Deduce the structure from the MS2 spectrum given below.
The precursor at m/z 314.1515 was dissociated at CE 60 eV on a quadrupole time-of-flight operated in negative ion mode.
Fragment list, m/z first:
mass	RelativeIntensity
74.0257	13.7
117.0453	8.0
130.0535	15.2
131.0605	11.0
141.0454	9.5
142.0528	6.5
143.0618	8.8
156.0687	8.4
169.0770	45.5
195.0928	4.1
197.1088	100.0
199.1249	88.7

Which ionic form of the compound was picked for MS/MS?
[M-H]-
What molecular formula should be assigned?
C17H21N3O3
Proper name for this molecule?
2-[2-(2-cyclohexyl-1H-1,3-benzodiazol-1-yl)acetamido]acetic acid
Structure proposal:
O=C(Cn1c(C2CCCCC2)nc2ccccc21)NCC(=O)O
